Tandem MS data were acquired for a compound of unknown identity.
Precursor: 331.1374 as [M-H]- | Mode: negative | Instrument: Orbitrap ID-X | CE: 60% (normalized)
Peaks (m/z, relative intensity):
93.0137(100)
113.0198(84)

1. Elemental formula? C17H18F2N4O
2. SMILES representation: C1CCCN(c2ncc(NC(=O)c3cc(F)ccc3F)cn2)CC1
3. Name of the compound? N-[2-(AZEPAN-1-YL)PYRIMIDIN-5-YL]-2,5-DIFLUOROBENZAMIDE
